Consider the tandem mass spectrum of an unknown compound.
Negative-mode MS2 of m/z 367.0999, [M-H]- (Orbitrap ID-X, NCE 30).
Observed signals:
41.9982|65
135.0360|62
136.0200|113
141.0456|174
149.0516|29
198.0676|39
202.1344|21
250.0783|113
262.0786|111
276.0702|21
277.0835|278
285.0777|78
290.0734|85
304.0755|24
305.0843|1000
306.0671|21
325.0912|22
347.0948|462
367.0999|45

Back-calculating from [M-H]-, 367.0999 + 1.0073 yields a neutral mass of 368.1072 Da.
Against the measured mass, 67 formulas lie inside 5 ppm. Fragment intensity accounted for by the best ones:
C14H14F6N4O 0.0 ppm, 75%
C11H18F2N6O4S -1.8 ppm, 76%
C19H14F2N4O2 -3.5 ppm, 89%
Most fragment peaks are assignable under C19H14F2N4O2, so it is kept (-3.5 ppm, RDBE 14).
Major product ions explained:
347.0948 C19H12FN4O2-, loss of hydrogen fluoride (FH)
305.0843 C17H10FN4O-, loss of C2H3FO
198.0676 C11H8N3O-, loss of C8H5F2NO
141.0456 C9H5N2-, loss of C10H8F2N2O2
136.0200 C7H3FNO-, loss of C12H10FN3O
41.9982 CNO-, loss of C18H13F2N3O; cyanate
So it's Cc1nnc(-c2cc3ccccc3n2CC(=O)Nc2ccc(F)cc2F)o1, which fits C19H14F2N4O2.
